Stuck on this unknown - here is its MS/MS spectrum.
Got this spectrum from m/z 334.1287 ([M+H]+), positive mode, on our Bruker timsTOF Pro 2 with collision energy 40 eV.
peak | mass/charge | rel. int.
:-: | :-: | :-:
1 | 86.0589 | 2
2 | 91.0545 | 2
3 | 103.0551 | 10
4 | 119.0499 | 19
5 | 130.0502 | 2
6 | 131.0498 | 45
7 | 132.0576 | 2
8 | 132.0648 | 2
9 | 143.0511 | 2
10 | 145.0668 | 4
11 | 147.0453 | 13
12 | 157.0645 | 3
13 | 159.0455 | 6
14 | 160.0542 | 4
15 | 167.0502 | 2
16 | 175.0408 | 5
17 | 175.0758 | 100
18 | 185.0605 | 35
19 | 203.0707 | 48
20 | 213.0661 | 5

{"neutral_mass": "333.1212", "precursor_ion": "C17H20NO6+", "fragments": "203.0707 C12H11O3+; 185.0605 C12H9O2+; 175.0758 C11H11O2+; 131.0498 C9H7O+; 119.0499 C8H7O+", "formula": "C17H19NO6", "rdbe": "9", "groups": "carboxylic acid, amide, benzene ring, morpholine", "smiles": "O=C(O)C1CN(C(=O)C2CC2c2ccc3c(c2)OCCO3)CCO1"}
